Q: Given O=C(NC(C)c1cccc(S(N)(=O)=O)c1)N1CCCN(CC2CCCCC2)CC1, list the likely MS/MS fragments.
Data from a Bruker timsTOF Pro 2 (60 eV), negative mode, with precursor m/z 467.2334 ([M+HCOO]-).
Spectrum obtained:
abundant (over 30%)	182.028 [C8H8NO2S-] / 225.035
less abundant (5 to 30%)	210.012 / 156.012 [C6H6NO2S-] / 118.066 [C8H8N-] / 79.981 [H2NO2S-]
low abundance (up to 5%)	197.038 [C8H9N2O2S-] / 118.069 / 193.994 [C8H4NO3S-]
